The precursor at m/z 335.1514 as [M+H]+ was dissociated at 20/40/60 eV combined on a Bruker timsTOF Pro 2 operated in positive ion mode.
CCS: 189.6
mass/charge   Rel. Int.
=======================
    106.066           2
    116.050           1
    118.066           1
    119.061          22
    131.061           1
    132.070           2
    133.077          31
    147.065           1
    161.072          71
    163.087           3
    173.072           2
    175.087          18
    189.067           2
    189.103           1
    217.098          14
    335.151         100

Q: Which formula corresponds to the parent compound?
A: C19H18N4O2
Q: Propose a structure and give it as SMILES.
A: O=C(CCn1cnc2ccccc21)Nc1ccc2c(c1)CCC(=O)N2
